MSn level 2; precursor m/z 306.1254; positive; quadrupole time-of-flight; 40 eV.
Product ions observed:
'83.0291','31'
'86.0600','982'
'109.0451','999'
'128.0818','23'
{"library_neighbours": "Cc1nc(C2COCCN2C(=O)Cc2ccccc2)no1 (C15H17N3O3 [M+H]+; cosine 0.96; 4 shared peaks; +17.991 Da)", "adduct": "[M+H]+", "formula": "C15H16FN3O3", "fragments": "109.0451 C7H6F+, 86.0600 C4H8NO+", "smiles": "Cc1nc(C2COCCN2C(=O)Cc2ccccc2F)no1"}
